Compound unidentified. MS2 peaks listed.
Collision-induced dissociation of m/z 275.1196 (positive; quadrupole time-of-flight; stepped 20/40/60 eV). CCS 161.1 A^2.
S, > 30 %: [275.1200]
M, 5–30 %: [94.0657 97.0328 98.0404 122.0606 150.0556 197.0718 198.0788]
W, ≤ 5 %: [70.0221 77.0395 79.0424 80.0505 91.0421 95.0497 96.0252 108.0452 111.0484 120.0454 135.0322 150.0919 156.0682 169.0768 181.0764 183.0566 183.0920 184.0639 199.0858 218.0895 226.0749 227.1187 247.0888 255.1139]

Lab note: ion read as [M+H]+, so M = 275.1196 - 1.0073 = 274.1123 Da.
10 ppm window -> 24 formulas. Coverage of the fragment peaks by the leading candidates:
C6H17F2N6O2P +1.7 ppm, 71%
C15H15FN2O2 +2.1 ppm, 82%
C12H16F2N2O3 -2.1 ppm, 66%
C10H16ClFN6 +5.2 ppm, 52%
C8H12F2N8O +7.7 ppm, 69%
Of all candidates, C15H15FN2O2 explains the product ions best (+2.1 ppm, RDBE 9).
Product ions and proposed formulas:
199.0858 C12H11N2O+, loss of C3H5FO
198.0788 C12H10N2O+, loss of C3H6FO
150.0556 C8H8NO2+, loss of C7H8FN
122.0606 C7H8NO+, loss of C8H8FNO
98.0404 C5H5FN+, loss of C10H11NO2
97.0328 C5H4FN+, loss of C10H12NO2
94.0657 C6H8N+, loss of C9H8FNO2
The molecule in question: N-(2-ethoxyphenyl)-3-fluoro-N-methylpyridine-4-carboxamide (C15H15FN2O2), SMILES CCOc1ccccc1N(C)C(=O)c1ccncc1F.
